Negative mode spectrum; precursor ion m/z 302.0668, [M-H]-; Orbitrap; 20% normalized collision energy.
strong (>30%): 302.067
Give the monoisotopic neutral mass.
303.0741
Composition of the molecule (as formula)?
C13H15F2NO3S
